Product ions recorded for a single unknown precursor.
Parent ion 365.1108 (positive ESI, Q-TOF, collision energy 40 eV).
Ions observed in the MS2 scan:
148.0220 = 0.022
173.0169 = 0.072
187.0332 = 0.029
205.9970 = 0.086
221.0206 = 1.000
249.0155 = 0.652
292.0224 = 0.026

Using [M+H]+, the arithmetic 365.1108 - 1.0073 gives 364.1035 Da for M.
Only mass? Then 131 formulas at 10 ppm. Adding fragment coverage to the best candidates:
C13H21N2O8P -0.1 ppm, 99%
C8H13F5N8O3 +1.2 ppm, 100%
C12H17FN4O8 +1.3 ppm, 100%
C16H20N4O2S2 +2.1 ppm, 100%
The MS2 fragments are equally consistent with C16H20N4O2S2 and with C8H13F5N8O3; C16H20N4O2S2 is the formula (+2.1 ppm, RDBE 9).
Working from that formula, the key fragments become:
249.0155 C11H9N2OS2+, loss of C5H12N2O
221.0206 C10H9N2S2+, loss of C6H12N2O2
205.9970 C9H6N2S2+, loss of C7H15N2O2
173.0169 C9H5N2S+, loss of C7H16N2O2S
Q: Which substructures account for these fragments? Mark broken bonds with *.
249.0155 *C(=O)CSc1ncnc2sc3c(c12)CCC3
221.0206 *CSc1ncnc2sc3c(c12)CCC3
205.9970 *Sc1ncnc2sc3c(c12)CCC3
173.0169 *c1ncnc2sc3c(c12)CCC3
What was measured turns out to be CC(C)(C)NC(=O)NC(=O)CSc1ncnc2sc3c(c12)CCC3, i.e. C16H20N4O2S2.
